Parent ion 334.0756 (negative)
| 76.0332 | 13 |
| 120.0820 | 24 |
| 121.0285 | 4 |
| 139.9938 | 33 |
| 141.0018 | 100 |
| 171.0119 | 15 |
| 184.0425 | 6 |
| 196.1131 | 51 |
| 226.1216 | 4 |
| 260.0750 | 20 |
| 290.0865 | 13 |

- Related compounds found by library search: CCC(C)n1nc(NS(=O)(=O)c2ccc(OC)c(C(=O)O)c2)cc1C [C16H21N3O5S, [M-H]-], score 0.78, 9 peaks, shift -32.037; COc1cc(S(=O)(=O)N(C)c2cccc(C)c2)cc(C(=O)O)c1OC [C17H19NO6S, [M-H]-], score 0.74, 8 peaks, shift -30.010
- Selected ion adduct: [M-H]-
- what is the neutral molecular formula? C16H17NO5S
- Can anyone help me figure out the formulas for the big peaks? 141.0018 C6H5O2S-; 139.9938 C6H4O2S-; 120.0820 C8H10N-
- Write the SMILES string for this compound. O=S(=O)(c1ccc(OC)c(C(=O)O)c1)N(C)c1cccc(C)c1
- MS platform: Bruker timsTOF Pro 2
- Which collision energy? stepped 20/40/60 eV
- CCS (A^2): 173.9
